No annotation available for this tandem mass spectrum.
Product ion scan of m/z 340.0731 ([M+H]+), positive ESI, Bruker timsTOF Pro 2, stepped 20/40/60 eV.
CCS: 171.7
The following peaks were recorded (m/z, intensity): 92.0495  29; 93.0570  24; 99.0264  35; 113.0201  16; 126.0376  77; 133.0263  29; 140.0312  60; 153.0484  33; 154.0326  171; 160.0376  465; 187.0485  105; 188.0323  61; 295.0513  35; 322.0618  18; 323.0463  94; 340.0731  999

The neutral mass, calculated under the [M+H]+ assumption, is 340.0731 - 1.0073 = 339.0658 Da.
Taking C15H12F3N3OS from the 98 candidates at 10 ppm (+1.5 ppm error, RDBE 10).
How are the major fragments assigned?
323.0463 C15H10F3N2OS+, loss of ammonia (H3N)
160.0376 C7H5F3N+, loss of C8H8N2OS
153.0484 C7H9N2S+, loss of C8H4F3NO
Substructures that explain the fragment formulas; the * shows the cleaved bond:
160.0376 *Cc1ccc(C(F)(F)F)cn1
Taken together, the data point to Cc1sc2nc(Cc3ccc(C(F)(F)F)cn3)[nH]c(=O)c2c1C (C15H12F3N3OS).
